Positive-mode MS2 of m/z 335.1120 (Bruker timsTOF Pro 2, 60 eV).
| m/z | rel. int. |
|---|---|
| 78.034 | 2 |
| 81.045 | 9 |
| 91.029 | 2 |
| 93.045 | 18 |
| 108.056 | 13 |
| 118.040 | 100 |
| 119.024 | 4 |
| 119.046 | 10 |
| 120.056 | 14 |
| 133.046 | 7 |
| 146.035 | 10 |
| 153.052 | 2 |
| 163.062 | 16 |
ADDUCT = [M+H]+
FORMULA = C16H13F3N4O
GROUPS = amide, benzene ring, pyridine, trifluoromethyl
SMILES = CC(NC(=O)c1ccc2nncn2c1)c1cccc(C(F)(F)F)c1
